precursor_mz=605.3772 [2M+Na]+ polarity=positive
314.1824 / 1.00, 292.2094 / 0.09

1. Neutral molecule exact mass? 291.1947
2. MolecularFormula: C16H25N3O2
3. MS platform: Bruker timsTOF Pro 2
4. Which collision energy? 20 eV
5. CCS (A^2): 270.4
